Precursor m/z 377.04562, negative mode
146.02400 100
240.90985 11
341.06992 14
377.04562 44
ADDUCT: [M+Cl]-
CANDIDATE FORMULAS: C10H16ClF5N2O3 (-2.2 ppm), C18H15ClN2O3 (-2.6 ppm), C11H20ClN2O6P (+4.3 ppm); 52 CHNOPSFCl formulas within 5 ppm
FORMULA: C18H15ClN2O3
NEUTRAL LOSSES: ClH (hydrogen chloride) to 341.06992
GROUPS: ester, amide, nitrile, benzene ring, aryl chloride
SMILES: N#Cc1ccc(C(=O)OCC(=O)NCCc2ccc(Cl)cc2)cc1
INSTRUMENT: Orbitrap ID-X
COLLISION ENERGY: NCE 15
